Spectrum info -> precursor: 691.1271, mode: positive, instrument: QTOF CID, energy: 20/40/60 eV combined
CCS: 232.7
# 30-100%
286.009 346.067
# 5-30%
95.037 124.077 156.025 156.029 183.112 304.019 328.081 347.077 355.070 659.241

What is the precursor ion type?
[2M+H]+
MONOISOTOPIC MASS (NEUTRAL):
345.0595
What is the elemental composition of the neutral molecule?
C13H13F2N3O4S
Annotated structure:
c1(C(=O)O)c(F)cc(NS(=O)(=O)c2cnn(C(C)C)c2)cc1F
